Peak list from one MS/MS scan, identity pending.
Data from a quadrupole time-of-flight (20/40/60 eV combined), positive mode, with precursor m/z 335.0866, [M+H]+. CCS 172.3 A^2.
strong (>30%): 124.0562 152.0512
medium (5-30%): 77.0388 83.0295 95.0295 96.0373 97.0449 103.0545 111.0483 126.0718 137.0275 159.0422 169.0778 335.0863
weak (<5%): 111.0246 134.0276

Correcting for [M+H]+, the parent compound comes out at 335.0866 - 1.0073 = 334.0793 Da.
Elemental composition C16H15FN2O3S (+1.7 ppm, RDBE 10), picked from 99 formulas within 10 ppm.
Taking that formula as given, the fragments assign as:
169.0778 C8H10FN2O+, loss of C8H6O2S
152.0512 C8H7FNO+, loss of C8H9NO2S
126.0718 C7H9FN+, loss of C9H7NO3S
124.0562 C7H7FN+, loss of C9H9NO3S
97.0449 C6H6F+, loss of C10H10N2O3S
96.0373 C6H5F+, loss of C10H11N2O3S
95.0295 C6H4F+, loss of C10H12N2O3S
Structural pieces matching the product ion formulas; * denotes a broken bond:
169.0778 *NC(=O)N(C)c1ccc(F)cc1
152.0512 *C(=O)N(C)c1ccc(F)cc1
126.0718 *N(C)c1ccc(F)cc1
124.0562 *N(C)c1ccc(F)cc1
Annotation: CN(C(=O)NC1CS(=O)(=O)c2ccccc21)c1ccc(F)cc1, C16H15FN2O3S
